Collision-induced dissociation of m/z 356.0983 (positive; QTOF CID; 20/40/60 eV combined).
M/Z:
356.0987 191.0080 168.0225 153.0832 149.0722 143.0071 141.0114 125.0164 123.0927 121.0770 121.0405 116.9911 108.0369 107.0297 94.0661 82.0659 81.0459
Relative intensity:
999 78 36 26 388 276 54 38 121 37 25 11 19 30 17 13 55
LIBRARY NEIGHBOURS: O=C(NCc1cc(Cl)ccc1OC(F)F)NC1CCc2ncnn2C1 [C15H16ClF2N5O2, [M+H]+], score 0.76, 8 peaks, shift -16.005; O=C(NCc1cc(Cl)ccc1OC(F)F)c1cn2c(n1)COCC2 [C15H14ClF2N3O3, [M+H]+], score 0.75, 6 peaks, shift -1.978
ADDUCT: [M+H]+
CANDIDATE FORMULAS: C17H14FN5OS (+2.0 ppm), C16H16ClF2N3O2 (+3.1 ppm), C11H19ClFN5O3S (+8.2 ppm); 101 CHNOPSFCl formulas within 10 ppm
FORMULA: C16H16ClF2N3O2
FRAGMENTS: 191.0080 C8H6ClF2O+
RDBE: 9
SMILES: O=C(NCc1cc(Cl)ccc1OC(F)F)c1cnn2c1CCCC2
